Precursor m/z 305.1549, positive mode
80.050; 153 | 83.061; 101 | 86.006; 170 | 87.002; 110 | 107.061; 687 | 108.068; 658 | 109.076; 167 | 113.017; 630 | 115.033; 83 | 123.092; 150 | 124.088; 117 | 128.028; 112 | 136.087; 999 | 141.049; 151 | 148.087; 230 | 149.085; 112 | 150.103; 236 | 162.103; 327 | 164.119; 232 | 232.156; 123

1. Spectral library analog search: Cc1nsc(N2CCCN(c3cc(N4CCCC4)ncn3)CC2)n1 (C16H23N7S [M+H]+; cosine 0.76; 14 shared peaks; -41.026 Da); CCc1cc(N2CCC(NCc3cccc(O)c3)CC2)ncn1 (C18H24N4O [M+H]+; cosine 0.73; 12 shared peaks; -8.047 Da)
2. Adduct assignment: [M+H]+
3. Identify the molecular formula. C14H20N6S
4. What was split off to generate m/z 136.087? C7H11N3S
5. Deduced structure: Cc1cc(N2CCCN(c3nc(C)ns3)CC2)nc(C)n1
6. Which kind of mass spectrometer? Bruker timsTOF Pro 2
7. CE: 60 eV
8. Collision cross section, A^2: 165.5
